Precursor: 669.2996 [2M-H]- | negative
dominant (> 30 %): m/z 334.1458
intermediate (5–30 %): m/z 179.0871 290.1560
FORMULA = C18H22FNO4
SMILES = O=C(O)C1CCCN(C(=O)C2(c3cccc(F)c3)CCOCC2)C1
INSTRUMENT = Bruker timsTOF Pro 2
COLLISION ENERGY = 40 eV
CCS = 248.9
